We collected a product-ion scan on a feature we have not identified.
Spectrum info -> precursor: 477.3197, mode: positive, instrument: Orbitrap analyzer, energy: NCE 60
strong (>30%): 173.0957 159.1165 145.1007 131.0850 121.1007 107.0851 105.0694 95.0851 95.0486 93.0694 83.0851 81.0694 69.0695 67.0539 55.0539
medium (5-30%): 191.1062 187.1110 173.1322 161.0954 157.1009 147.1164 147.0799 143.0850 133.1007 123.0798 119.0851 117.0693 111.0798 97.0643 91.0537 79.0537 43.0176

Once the [M+H]+ adduct is accounted for, M = 477.3197 - 1.0073 = 476.3124 Da.
There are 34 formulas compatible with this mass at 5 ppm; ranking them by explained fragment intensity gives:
C29H45FO2S 0.0 ppm, 100%
C24H40N6O4 +2.8 ppm, 100%
C28H44O6 -2.9 ppm, 100%
C29H42F2O3 +4.7 ppm, 100%
C32H44OS +2.4 ppm, 98%
Rather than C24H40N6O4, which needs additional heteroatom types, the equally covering C28H44O6 is selected (-2.9 ppm, RDBE 7).
Can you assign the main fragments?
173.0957 C12H13O+, loss of C16H32O5
145.1007 C11H13+, loss of C17H32O6
131.0850 C10H11+, loss of C18H34O6
121.1007 C9H13+, loss of C19H32O6
107.0851 C8H11+, loss of C20H34O6
105.0694 C8H9+, loss of C20H36O6
95.0851 C7H11+, loss of C21H34O6
93.0694 C7H9+, loss of C21H36O6
55.0539 C4H7+, loss of C24H38O6
Fragment-to-structure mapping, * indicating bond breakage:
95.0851 *C(*)CC(=C)C(C)C
93.0694 *C(*)CC(=C)C(C)C
Top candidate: Ergosta-7,24(28)-dien-6-one, 2,3,14,20,22-pentahydroxy-, (2beta,3beta,5beta,22R)-, C28H44O6, SMILES C=C(CC(O)C(C)(O)C1CCC2(O)C3=CC(=O)C4CC(O)C(O)CC4(C)C3CCC12C)C(C)C
What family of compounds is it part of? Bile acids, alcohols and derivatives
Reported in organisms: Polyporus umbellatus
